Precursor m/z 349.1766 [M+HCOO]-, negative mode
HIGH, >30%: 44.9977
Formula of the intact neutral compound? C17H24N2O3. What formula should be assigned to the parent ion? C18H25N2O5-. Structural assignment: COc1ccc(CNC(=O)NC2CCC23CCOCC3)cc1. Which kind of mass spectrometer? Orbitrap ID-X. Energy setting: NCE 20.
